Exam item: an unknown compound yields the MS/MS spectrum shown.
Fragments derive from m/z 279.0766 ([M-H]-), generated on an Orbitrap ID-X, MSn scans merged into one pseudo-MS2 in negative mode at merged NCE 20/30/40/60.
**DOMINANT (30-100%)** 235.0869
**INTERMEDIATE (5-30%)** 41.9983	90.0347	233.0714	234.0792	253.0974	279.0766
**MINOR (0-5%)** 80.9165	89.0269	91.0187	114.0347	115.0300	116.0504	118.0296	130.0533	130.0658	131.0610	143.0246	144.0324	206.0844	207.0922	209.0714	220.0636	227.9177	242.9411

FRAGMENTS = 235.0869 C15H11N2O-; 234.0792 C15H10N2O-; 233.0714 C15H9N2O-
FORMULA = C16H12N2O3
SMILES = c1(C(=O)O)ccc(-c2nc(-c3ccc(C)cc3)no2)cc1
